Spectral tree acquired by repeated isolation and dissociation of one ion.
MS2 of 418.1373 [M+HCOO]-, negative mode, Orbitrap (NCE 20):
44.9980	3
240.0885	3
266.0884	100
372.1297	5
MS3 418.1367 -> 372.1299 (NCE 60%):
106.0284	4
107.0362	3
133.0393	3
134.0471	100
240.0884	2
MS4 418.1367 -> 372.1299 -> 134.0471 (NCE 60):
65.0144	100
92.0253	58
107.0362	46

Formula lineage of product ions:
C18H20N5O7- -(CH2O2)-> C17H18N5O5- -(C12H14O5)-> C5H4N5-
Formula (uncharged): C17H19N5O5. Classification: Nucleosides, nucleotides, and analogues > Purine nucleosides. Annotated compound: N6-(4-Hydroxybenzyl)-adenosine. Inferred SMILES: N(Cc1ccc(O)cc1)c1ncnc2c1ncn2C1OC(CO)C(O)C1O.
